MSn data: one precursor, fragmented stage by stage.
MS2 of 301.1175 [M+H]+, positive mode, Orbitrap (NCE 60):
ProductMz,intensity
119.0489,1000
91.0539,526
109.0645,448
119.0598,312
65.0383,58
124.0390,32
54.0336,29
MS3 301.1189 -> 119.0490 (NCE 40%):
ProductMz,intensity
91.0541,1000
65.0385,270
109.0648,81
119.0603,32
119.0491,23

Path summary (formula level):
C16H17N2O4+ -(C8H10N2O3)-> C8H7O+
- What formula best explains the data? C16H16N2O4
- Compound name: N'-[(1E)-1-(4-hydroxy-6-methyl-2-oxo-2H-pyran-3-yl)ethylidene]-3-methylbenzohydrazide
- Inferred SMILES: CC(=NNC(=O)c1cccc(C)c1)c1c(O)cc(C)oc1=O
